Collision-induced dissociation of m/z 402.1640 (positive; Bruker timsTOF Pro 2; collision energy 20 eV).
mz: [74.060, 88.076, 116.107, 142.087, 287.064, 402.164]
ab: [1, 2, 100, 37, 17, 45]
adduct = [M+H]+
formula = C18H22F3N3O4
fragments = 287.064 C12H10F3N2O3+; 142.087 C7H12NO2+; 116.107 C6H14NO+
groups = lactam; urea; benzene ring; trifluoromethyl
smiles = CCN(C(=O)NC1CCN(c2cccc(OC(F)(F)F)c2)C1=O)C1CCOC1
